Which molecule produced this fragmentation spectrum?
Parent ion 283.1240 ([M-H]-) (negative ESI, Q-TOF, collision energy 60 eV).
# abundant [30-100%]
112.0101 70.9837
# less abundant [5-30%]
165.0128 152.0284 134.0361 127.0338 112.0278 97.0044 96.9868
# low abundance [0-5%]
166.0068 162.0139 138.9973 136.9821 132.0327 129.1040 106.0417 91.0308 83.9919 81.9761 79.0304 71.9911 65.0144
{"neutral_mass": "284.1307", "precursor_ion": "C12H19N4O2S-", "fragments": "165.0128 C7H5N2OS-, 162.0139 C7H4N3S-, 152.0284 C6H6N3S-, 138.9973 C5H3N2OS-, 127.0338 C5H7N2S-, 112.0278 C4H4N2O2-, 112.0101 C4H4N2S-, 79.0304 C4H3N2-", "formula": "C12H20N4O2S", "rdbe": "5", "groups": "amide, aniline nitrogen", "smiles": "CNC(=O)C(NC(=O)c1c(C)nsc1NC)C(C)C", "name": "N,3-dimethyl-2-{[3-methyl-5-(methylamino)-1,2-thiazol-4-yl]formamido}butanamide"}
